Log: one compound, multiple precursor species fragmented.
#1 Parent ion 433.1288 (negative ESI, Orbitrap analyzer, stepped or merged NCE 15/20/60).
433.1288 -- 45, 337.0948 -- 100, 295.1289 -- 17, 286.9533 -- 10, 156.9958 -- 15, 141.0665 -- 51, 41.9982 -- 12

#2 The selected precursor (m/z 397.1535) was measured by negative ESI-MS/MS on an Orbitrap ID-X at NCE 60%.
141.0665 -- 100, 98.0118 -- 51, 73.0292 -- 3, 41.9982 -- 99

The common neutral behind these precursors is 398.1594 from 433.1288 as [M+Cl]-, 398.1608 from 397.1535 as [M-H]-.
- Give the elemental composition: C19H27ClN2O5
- Give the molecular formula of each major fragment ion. from the [M+Cl]- precursor, 337.0948 C16H18ClN2O4-, 141.0665 C6H9N2O2-, 41.9982 CNO-
- Name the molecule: (S,S)-Valifenalate
- Structure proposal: COC(=O)CC(NC(=O)C(NC(=O)OC(C)C)C(C)C)c1ccc(Cl)cc1
